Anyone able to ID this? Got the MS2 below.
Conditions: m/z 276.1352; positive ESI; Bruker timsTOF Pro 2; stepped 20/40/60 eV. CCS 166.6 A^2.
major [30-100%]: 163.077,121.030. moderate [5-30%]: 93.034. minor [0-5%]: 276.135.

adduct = [M+H]+
formula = C14H17N3O3
smiles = c1(NC(=O)c2ccc(OC(C)C)cc2)nonc1CC
